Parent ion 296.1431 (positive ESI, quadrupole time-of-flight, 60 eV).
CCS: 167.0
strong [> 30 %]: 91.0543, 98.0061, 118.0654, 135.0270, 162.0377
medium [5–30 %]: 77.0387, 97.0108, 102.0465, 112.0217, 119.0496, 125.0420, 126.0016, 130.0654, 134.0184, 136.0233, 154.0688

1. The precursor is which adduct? [M+H]+
2. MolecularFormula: C14H21N3O2S
3. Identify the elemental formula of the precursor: C14H22N3O2S+
4. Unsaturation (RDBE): 6
5. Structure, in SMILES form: CC(CC(N)=O)N(C)C(=O)c1scnc1C1CCCC1
6. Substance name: 3-[1-(4-cyclopentyl-1,3-thiazol-5-yl)-N-methylformamido]butanamide
